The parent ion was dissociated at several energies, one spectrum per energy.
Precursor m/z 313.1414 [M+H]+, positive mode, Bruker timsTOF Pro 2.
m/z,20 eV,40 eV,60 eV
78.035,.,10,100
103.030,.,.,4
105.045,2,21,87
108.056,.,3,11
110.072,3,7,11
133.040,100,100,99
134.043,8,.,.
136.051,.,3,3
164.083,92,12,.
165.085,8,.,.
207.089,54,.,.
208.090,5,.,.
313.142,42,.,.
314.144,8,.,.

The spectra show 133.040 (C7H5N2O+) as the strongest signal at low energy, with 78.035 (C5H4N+) taking its place at high energy.
{"formula": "C15H16N6O2", "name": "4-cyano-1-methyl-N-[1-(1-methyl-1H-pyrazol-4-yl)-2-oxopyrrolidin-3-yl]-1H-pyrrole-2-carboxamide", "smiles": "Cn1cc(N2CCC(NC(=O)c3cc(C#N)cn3C)C2=O)cn1"}
